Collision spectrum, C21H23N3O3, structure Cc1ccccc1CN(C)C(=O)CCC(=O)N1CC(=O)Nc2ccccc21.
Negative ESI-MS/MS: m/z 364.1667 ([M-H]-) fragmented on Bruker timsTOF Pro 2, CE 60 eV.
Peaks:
(102.036 6) = C7H4N-
(117.046 100) = C7H5N2-
(129.045 6) = C8H5N2-
(132.033 14) = C7H4N2O-
(133.041 38) = C7H5N2O-
(145.041 45) = C8H5N2O-
(147.057 13) = C8H7N2O-
CCS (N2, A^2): 184.8
